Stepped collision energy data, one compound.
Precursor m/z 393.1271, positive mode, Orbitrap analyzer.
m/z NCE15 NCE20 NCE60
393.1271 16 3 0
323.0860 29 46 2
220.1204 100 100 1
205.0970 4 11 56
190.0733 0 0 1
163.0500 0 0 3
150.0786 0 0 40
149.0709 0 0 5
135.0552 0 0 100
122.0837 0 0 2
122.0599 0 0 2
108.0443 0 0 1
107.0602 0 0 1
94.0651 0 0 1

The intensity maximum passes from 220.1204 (C12H16N2O2+) at low energy to 135.0552 (C7H7N2O+) at high energy.
1. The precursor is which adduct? [M+H]+
2. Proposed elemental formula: C19H21FN2O4S
3. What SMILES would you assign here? Cc1cc(F)ccc1S(=O)(=O)Nc1ccc2c(c1)N(C)C(=O)C(C)(C)CO2
